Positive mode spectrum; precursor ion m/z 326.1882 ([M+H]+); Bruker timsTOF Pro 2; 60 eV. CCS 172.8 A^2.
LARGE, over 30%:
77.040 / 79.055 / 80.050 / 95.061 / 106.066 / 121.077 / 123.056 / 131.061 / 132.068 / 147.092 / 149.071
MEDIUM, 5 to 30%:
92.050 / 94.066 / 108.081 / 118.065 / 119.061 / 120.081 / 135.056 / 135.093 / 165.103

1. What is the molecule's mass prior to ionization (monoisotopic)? 325.1802
2. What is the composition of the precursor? C16H25FN3O3+
3. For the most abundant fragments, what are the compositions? 149.071 C8H9N2O+, 132.068 C8H8N2+, 123.056 C6H7N2O+, 118.065 C8H8N+, 106.066 C4H9FNO+, 80.050 C5H6N+, 79.055 C3H8FO+, 77.040 C3H6FO+
4. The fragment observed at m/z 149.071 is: C8H9N2O+
5. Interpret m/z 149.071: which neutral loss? C8H16FNO2
6. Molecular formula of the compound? C16H24FN3O3
7. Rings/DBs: 6
8. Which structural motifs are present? amide, alcohol, piperidine, pyrazole
9. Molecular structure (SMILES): Cn1cc(C(=O)N2CCCC(F)(CO)C2)c(C2CCOCC2)n1
10. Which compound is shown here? {3-fluoro-1-[1-methyl-3-(oxan-4-yl)-1H-pyrazole-4-carbonyl]piperidin-3-yl}methanol
